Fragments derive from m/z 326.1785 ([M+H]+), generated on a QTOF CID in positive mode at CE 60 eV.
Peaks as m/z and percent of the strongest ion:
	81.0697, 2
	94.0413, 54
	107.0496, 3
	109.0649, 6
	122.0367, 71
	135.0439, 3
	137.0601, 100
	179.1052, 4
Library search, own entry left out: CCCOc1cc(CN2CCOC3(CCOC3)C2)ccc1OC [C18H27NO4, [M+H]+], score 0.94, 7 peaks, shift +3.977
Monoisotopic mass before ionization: 325.1712
Which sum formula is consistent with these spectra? C17H27NO3S
Which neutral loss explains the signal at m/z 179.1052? C6H13NOS
Inferred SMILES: c1cc(OC)c(OCCC)cc1CN1CCS(=O)C(C)C1C
Name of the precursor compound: 4-[(4-methoxy-3-propoxyphenyl)methyl]-2,3-dimethyl-1lambda4-thiomorpholin-1-one
